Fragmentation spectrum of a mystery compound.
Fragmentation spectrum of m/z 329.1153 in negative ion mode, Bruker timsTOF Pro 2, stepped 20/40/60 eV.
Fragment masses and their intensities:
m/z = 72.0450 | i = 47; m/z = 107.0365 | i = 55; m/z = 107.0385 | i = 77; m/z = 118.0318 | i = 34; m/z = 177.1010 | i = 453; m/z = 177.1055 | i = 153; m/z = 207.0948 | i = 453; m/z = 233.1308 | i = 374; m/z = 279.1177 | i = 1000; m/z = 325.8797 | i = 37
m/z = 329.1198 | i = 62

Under [M-H]-, neutral M equals 329.1153 + 1.0073 = 330.1226 Da.
Elemental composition C15H20F2N2O2S (+3.7 ppm, RDBE 6), picked from 61 formulas within 10 ppm.
Formulas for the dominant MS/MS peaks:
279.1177 C14H19N2O2S-, loss of CF2
233.1308 C13H17N2O2-, loss of C2H2F2S
72.0450 C3H6NO-, loss of C12H13F2NOS
Compound: CSC(C)C(=O)NC1CCN(c2ccccc2OC(F)F)C1; Formula: C15H20F2N2O2S
